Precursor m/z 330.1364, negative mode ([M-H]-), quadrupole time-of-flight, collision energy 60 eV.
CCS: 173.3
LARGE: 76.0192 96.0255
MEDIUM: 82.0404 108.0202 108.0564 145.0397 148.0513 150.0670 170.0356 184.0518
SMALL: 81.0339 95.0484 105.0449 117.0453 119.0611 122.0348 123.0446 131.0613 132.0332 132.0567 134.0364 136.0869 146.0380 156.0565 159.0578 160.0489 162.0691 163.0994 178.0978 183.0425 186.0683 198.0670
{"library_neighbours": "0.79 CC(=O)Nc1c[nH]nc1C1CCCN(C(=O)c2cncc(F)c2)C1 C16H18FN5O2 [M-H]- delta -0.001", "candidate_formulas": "C13H22ClF4N3 (-0.5 ppm), C16H18FN5O2 (-2.3 ppm), C17H22N3O2P (-3.9 ppm), C12H22N5O4P (+8.3 ppm); 44 CHNOPSFCl formulas within 10 ppm", "formula": "C16H18FN5O2", "fragments": "145.0397 C8H5N2O-; 108.0202 C4H2N3O-; 96.0255 C5H3FN-; 82.0404 C3H4N3-; 76.0192 C5H2N-", "name": "N-{3-[1-(3-fluoropyridine-4-carbonyl)piperidin-3-yl]-1H-pyrazol-4-yl}acetamide", "smiles": "CC(=O)Nc1c[nH]nc1C1CCCN(C(=O)c2ccncc2F)C1"}
